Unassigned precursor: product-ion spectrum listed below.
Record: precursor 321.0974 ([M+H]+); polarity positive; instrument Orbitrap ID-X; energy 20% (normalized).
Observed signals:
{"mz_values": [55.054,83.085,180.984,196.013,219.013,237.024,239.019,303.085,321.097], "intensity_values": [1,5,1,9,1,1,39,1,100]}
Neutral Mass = 320.0903
Precursor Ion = C14H17ClF3N2O+
Formula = C14H16ClF3N2O
Groups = urea; benzene ring; trifluoromethyl; aryl chloride
Smiles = O=C(Nc1ccc(Cl)c(C(F)(F)F)c1)NC1CCCCC1
